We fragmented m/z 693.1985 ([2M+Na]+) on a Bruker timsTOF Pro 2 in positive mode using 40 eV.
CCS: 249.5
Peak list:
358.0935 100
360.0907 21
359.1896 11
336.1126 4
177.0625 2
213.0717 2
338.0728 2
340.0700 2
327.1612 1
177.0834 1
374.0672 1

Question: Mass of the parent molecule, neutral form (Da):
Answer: 335.1037
Question: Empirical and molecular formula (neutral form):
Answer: C16H18ClN3O3
Question: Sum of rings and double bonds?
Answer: 9
